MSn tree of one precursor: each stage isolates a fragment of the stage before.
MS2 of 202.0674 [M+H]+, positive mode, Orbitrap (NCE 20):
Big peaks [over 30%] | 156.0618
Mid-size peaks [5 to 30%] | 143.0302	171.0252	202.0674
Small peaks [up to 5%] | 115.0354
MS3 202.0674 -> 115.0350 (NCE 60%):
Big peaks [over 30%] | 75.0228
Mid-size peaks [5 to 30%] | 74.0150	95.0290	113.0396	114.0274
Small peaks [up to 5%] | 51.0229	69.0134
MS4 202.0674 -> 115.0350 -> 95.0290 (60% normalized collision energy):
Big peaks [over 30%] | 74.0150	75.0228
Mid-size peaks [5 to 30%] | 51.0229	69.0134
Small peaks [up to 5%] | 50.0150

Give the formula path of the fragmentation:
C9H10F2NO2+ -(C3H5NO2)-> C6H5F2+ -(FH)-> C6H4F+
Formula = C9H9F2NO2
Smiles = CNC(C(=O)O)c1cc(F)ccc1F
